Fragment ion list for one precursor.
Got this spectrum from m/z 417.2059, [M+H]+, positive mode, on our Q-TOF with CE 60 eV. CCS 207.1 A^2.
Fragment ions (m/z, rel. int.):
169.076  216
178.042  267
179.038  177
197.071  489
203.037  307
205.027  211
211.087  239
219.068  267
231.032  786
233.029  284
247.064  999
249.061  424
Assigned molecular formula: C22H29ClN4O2. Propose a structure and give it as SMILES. CC(C)C(=O)N1CCC(NC(=O)c2cnn(-c3cccc(Cl)c3)c2C(C)C)CC1. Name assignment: 1-(3-chlorophenyl)-N-[1-(2-methylpropanoyl)piperidin-4-yl]-5-(propan-2-yl)-1H-pyrazole-4-carboxamide.
